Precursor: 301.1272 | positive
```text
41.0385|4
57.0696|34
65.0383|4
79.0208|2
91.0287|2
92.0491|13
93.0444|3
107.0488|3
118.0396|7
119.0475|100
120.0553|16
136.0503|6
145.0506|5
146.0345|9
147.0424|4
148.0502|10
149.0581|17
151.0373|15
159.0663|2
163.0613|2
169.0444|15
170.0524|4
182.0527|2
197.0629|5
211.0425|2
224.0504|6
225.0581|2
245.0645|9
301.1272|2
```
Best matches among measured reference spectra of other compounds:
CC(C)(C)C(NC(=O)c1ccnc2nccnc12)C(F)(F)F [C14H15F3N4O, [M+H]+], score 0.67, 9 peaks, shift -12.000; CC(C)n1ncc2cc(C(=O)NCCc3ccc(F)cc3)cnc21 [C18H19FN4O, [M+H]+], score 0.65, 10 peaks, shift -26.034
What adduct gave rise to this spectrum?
[M+H]+
What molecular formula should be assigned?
C13H15F3N4O
Proposed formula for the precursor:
C13H16F3N4O+
MS2 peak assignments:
245.0645 C9H8F3N4O+; 148.0502 C7H6N3O+; 146.0345 C7H4N3O+; 120.0553 C6H6N3+; 119.0475 C6H5N3+; 118.0396 C6H4N3+; 92.0491 C6H6N+; 57.0696 C4H9+
Which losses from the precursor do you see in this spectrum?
C4H8 (butene) to 245.0645
What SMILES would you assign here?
CC(C)(C)C(NC(=O)c1ccnc2[nH]ncc12)C(F)(F)F
MS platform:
Orbitrap ID-X
CE:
60% (normalized)
